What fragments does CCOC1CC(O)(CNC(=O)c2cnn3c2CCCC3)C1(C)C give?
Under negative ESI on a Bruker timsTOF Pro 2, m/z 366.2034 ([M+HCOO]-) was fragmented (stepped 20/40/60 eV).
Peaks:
m/e | 119.0627 | 161.0349 | 176.0477 | 204.0748 | 205.0859 | 205.0949 | 274.1563 | 320.1977
norm. int. | 3 | 3 | 3 | 3 | 13 | 2 | 100 | 52
ann | C7H7N2- | C8H5N2O2- | C8H6N3O2- | - | - | - | C15H20N3O2- | C17H26N3O3-
Collision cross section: 205.9
